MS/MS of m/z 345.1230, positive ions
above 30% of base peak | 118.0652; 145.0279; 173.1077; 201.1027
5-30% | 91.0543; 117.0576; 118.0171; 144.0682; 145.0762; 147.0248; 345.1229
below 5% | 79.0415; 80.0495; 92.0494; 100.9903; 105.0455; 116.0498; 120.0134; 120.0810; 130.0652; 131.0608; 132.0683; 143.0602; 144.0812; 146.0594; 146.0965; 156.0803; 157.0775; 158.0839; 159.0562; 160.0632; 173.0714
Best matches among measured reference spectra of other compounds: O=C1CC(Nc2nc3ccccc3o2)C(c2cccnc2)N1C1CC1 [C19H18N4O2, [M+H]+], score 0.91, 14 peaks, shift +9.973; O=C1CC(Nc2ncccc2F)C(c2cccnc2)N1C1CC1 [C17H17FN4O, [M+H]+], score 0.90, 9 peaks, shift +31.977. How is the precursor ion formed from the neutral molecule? [M+H]+. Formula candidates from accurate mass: C8H19Cl2FN10 (+0.6 ppm), C16H17ClN6O (+1.4 ppm), C11H22F2N4O2S2 (+1.5 ppm), C18H23ClF2S (-5.8 ppm); 81 CHNOPSFCl formulas within 10 ppm. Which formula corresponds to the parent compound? C16H17ClN6O. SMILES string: Nc1ncnc(NC2CC(=O)N(C3CC3)C2c2cccnc2)c1Cl. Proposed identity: (4R,5S)-4-[(6-amino-5-chloropyrimidin-4-yl)amino]-1-cyclopropyl-5-(pyridin-3-yl)pyrrolidin-2-one. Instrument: Bruker timsTOF Pro 2. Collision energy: stepped 20/40/60 eV. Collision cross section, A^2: 186.1.
